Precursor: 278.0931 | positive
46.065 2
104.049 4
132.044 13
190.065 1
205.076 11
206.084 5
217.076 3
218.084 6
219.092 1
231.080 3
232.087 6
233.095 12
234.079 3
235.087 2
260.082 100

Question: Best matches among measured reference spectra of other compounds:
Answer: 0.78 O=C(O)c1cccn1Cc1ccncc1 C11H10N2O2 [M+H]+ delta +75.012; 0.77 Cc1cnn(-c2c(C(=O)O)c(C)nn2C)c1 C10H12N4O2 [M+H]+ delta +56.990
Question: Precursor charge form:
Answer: [M+H]+
Question: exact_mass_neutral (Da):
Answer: 277.0851
Question: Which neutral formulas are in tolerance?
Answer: C8H13ClFN7O (+1.5 ppm), C13H12FN3O3 (-1.6 ppm), C16H11N3O2 (+2.5 ppm), C15H16ClNO2 (-4.1 ppm), C13H15ClF3N (+4.7 ppm); 16 CHNOPSFCl formulas within 5 ppm
Question: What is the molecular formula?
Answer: C16H11N3O2
Question: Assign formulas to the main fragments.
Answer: 260.082 C16H10N3O+, 233.095 C15H11N3+, 232.087 C15H10N3+, 218.084 C15H10N2+, 132.044 C8H6NO+, 104.049 C7H6N+
Question: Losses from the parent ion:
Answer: H2O (water) to 260.082
Question: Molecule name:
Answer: INDIRUBIN-3'-MONOXIME
Question: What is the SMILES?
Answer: c1ccc2[nH]c(-c3c(O)[nH]c4ccccc34)c(N=O)c2c1
Question: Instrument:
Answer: Orbitrap ID-X
Question: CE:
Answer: NCE 60%
